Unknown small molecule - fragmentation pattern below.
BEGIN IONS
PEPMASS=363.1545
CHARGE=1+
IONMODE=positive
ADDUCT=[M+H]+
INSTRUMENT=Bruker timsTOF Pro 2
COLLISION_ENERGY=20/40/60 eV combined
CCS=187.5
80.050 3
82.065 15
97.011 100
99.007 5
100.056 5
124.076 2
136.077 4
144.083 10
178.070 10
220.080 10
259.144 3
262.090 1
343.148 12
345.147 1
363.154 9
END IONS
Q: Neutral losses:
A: FH (hydrogen fluoride) to 343.148
Q: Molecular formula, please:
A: C19H23FN2O2S
Q: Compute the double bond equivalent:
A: 9
Q: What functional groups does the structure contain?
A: amide; methoxy; secondary amine; benzene ring; piperidine; thiophene
Q: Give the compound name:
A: 2-(3-fluoropiperidin-4-yl)-N-(4-methoxyphenyl)-N-[(thiophen-2-yl)methyl]acetamide
Q: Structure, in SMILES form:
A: COc1ccc(N(Cc2cccs2)C(=O)CC2CCNCC2F)cc1
